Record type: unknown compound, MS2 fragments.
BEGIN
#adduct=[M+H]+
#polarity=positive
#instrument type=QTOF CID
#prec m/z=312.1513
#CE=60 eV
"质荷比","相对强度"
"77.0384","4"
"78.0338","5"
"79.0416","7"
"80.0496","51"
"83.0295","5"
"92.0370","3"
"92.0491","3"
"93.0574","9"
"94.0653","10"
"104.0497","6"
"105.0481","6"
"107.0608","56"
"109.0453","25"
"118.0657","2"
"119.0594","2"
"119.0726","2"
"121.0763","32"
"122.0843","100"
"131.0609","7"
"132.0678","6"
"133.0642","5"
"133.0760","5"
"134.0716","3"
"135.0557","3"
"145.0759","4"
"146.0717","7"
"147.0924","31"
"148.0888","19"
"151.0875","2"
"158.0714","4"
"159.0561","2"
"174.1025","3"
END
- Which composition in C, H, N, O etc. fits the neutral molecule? C18H18FN3O
- 2D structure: C#CCN(Cc1ccc(F)cc1)C(=O)c1ccnc(N(C)C)c1
